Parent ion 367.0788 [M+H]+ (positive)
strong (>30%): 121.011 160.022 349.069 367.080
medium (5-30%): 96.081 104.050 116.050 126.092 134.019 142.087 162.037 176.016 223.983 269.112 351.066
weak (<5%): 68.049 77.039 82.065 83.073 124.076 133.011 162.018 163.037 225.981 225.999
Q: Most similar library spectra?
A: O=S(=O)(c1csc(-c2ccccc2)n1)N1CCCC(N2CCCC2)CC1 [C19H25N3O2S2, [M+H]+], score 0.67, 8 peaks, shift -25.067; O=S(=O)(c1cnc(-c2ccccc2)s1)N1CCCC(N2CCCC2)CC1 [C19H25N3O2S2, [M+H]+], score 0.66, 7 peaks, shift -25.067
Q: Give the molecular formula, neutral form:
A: C16H18N2O4S2
Q: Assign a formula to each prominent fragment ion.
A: 349.069 C16H17N2O3S2+; 162.037 C9H8NS+; 160.022 C9H6NS+
Q: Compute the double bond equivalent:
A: 9
Q: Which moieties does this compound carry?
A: carboxylic acid; sulfonamide; benzene ring; piperidine; thiazole
Q: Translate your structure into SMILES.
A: C1CCC(CC(=O)O)CN1S(=O)(=O)c1csc(-c2ccccc2)n1
Q: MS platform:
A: Bruker timsTOF Pro 2
Q: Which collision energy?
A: 20/40/60 eV combined
Q: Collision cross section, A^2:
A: 180.4
